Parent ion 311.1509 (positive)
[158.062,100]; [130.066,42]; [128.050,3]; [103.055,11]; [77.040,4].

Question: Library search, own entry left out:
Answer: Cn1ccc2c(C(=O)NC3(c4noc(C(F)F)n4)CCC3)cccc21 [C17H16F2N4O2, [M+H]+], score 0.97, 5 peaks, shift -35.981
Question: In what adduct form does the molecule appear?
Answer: [M+H]+
Question: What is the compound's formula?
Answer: C17H18N4O2
Question: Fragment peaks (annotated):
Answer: 158.062 C10H8NO+; 130.066 C9H8N+; 128.050 C9H6N+; 77.040 C6H5+
Question: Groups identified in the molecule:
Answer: amide, benzene ring, indole
Question: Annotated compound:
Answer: 1-methyl-N-[1-(5-methyl-1,2,4-oxadiazol-3-yl)cyclobutyl]-1H-indole-4-carboxamide
Question: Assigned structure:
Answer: Cc1nc(C2(NC(=O)c3cccc4c3ccn4C)CCC2)no1
Question: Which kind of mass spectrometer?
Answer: Bruker timsTOF Pro 2
Question: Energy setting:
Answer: stepped 20/40/60 eV
Question: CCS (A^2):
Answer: 172.3
